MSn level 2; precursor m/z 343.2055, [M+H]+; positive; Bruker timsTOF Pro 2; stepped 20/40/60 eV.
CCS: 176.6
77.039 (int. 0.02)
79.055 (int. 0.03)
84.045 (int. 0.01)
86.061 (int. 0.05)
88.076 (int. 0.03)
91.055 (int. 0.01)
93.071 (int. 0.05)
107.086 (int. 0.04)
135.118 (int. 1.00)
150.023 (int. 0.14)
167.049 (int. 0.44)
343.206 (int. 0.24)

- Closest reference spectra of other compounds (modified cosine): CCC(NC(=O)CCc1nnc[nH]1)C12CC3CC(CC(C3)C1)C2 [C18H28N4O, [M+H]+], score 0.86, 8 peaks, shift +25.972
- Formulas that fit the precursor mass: C17H30N2O3S (+1.5 ppm), C11H31N6O2PS (+4.5 ppm), C15H27FN6S (-5.8 ppm), C19H31ClO3 (+6.0 ppm), C12H28F2N6OS (-9.1 ppm); 36 CHNOPSFCl formulas within 10 ppm
- Elemental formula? C17H30N2O3S
- The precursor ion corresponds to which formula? C17H31N2O3S+
- Assign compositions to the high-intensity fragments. 150.023 C4H8NO3S+, 135.118 C10H15+, 107.086 C8H11+, 93.071 C7H9+, 88.076 C4H10NO+, 86.061 C4H8NO+, 79.055 C6H7+
- Tentative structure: CCC(NS(=O)(=O)N1CCOCC1)C12CC3CC(CC(C3)C1)C2
